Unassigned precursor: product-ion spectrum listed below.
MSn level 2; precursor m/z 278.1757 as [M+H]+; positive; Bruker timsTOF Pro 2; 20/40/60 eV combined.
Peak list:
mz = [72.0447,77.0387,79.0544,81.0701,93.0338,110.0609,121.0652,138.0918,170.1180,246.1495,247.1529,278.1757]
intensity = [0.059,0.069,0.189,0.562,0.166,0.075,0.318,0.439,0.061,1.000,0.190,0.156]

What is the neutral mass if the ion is [M+H]+? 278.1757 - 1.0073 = 277.1684 Da.
Even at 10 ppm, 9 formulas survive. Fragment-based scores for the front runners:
C16H23NO3 +2.3 ppm, 92%
C10H24N5O2P +6.0 ppm, 44%
C9H20FN7O2 +7.8 ppm, 42%
The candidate C16H23NO3 wins on explained fragment intensity; error +2.3 ppm, RDBE 6.
Sub-formulas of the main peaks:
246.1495 C15H20NO2+, loss of methanol (CH4O)
138.0918 C8H12NO+, loss of C8H12O2
121.0652 C8H9O+, loss of C8H15NO2
81.0701 C6H9+, loss of C10H15NO3
79.0544 C6H7+, loss of C10H17NO3
Substructure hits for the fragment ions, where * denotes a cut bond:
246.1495 *C(=O)C1C2CCC(C2)C1NC(=O)C1CC=CCC1
121.0652 *C(=O)C1C2CCC(C2)C1*
81.0701 *C1CC=CCC1
79.0544 *C1CC=CCC1
Our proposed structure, COC(=O)C1C2CCC(C2)C1NC(=O)C1CC=CCC1, matches the formula C16H23NO3.
